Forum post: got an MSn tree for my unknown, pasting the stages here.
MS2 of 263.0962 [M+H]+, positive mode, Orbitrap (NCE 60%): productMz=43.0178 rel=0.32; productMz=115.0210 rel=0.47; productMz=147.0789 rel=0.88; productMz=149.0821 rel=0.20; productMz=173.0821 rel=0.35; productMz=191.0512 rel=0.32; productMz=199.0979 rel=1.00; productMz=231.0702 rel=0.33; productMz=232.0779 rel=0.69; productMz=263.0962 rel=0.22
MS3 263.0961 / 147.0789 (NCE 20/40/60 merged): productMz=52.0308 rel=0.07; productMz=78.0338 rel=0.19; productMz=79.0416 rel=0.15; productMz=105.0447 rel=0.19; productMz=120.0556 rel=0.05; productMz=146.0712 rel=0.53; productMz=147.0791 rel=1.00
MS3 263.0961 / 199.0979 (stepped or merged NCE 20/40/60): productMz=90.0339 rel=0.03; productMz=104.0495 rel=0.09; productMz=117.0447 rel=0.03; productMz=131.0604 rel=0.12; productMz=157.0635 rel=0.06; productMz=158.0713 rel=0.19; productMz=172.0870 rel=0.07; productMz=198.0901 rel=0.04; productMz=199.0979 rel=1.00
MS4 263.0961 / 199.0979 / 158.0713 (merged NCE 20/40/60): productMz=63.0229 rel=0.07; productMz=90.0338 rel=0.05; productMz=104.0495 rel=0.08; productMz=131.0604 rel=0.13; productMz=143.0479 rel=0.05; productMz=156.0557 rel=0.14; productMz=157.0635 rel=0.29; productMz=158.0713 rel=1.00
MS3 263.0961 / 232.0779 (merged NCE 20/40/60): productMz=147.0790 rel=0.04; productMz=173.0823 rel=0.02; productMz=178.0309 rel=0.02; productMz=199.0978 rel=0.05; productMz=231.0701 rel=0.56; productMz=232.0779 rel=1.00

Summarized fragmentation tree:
C12H15N4OS+, minus CH4OS gives C11H11N4+, minus C2H3N gives C9H8N3+
C12H15N4OS+, minus CH3O gives C11H12N4S+
formula	C12H14N4OS
smiles	CC1=C(CCO)SC2=Nc3nc(C)ncc3CN21
name	Thiochrome
